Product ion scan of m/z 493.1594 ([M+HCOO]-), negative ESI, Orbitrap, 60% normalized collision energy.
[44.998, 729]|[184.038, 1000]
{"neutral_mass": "448.1610", "candidate_formulas": "C14H34ClN6O2PS2 (+0.3 ppm), C23H23F3N2O4 (+0.5 ppm), C29H24N2OS (+0.6 ppm), C12H25F5N4O8 (+4.3 ppm); 125 CHNOPSFCl formulas within 5 ppm", "formula": "C23H23F3N2O4", "precursor_ion": "C24H24F3N2O6-", "fragments": "184.038 C9H5F3N-", "smiles": "COc1cc(C=CC(=O)NCCn2c(C(F)(F)F)cc3ccccc32)cc(OC)c1OC", "name": "TG6-10-1"}
